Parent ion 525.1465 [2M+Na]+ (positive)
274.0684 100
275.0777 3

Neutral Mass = 251.0794
Formula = C12H13NO5
Fragments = 274.0684 C12H13NNaO5+
Instrument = Bruker timsTOF Pro 2
Collision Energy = 20 eV
Ccs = 210.5
